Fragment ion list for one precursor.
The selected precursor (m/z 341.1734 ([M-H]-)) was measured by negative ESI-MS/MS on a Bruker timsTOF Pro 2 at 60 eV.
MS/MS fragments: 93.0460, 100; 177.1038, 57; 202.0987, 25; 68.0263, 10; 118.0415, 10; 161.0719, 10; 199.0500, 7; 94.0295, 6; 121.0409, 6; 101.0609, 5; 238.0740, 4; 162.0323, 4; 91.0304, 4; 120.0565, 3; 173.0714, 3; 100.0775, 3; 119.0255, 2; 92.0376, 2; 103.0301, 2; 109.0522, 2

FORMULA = C17H22N6O2
SMILES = CC(C)(C)C(=O)Nc1ccncc1C(=O)NC1CCCn2ncnc21
